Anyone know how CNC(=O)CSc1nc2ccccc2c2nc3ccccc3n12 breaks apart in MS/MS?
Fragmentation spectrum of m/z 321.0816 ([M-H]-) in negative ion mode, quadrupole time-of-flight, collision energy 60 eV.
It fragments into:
- TALL: 218.073, 234.068
- MEDIUM: 250.044, 191.062
- SHORT: 206.075, 232.076, 235.067, 206.071, 232.072, 219.082, 247.098, 193.078
Collision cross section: 171.6
